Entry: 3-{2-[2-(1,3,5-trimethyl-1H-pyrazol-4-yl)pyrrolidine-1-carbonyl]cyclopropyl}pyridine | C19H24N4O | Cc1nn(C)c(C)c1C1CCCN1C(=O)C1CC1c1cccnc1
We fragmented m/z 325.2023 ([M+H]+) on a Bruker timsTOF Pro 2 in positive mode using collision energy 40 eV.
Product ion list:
pic 70.065 / 39
pic 91.054 / 9
pic 111.091 / 3
pic 117.057 / 8
pic 118.066 / 100
pic 146.061 / 96
pic 163.123 / 21
pic 180.151 / 4
